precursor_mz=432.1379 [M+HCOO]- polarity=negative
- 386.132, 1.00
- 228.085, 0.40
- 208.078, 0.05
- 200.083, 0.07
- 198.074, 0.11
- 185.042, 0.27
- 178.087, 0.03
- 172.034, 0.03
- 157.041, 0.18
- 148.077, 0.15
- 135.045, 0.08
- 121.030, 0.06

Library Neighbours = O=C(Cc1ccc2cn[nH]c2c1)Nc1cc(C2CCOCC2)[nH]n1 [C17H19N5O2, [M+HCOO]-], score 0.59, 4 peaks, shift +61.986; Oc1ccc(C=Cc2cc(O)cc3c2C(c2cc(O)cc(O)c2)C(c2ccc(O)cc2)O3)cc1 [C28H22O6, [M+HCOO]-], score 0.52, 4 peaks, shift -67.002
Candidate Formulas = C20H19F2N3O3 (+0.6 ppm), C14H21F4N3O5 (-5.3 ppm), C13H22FN9S2 (-6.9 ppm), C16H25ClF3NO4 (-7.0 ppm); 110 CHNOPSFCl formulas within 10 ppm
Formula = C20H19F2N3O3
Smiles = N#Cc1cccc(CNC(=O)N2CCOC(c3cccc(OC(F)F)c3)C2)c1
Name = N-[(3-cyanophenyl)methyl]-2-[3-(difluoromethoxy)phenyl]morpholine-4-carboxamide
Instrument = Bruker timsTOF Pro 2
Collision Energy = stepped 20/40/60 eV
Ccs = 198.9
